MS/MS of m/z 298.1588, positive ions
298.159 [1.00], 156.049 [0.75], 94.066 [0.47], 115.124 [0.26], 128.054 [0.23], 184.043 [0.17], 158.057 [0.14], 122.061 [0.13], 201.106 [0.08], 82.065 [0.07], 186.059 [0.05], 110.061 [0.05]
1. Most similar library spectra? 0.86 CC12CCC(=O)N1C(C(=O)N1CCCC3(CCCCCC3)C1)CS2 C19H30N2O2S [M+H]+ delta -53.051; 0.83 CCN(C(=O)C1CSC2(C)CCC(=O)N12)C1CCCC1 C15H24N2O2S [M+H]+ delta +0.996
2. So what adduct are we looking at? [M+H]+
3. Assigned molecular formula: C14H23N3O2S
4. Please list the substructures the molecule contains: amide, lactam, tertiary amine, thioether, piperazine
5. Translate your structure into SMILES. CC1CN(C)CCN1C(=O)C1CSC2(C)CCC(=O)N12
6. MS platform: Bruker timsTOF Pro 2
7. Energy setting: 20/40/60 eV combined
8. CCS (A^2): 165.8
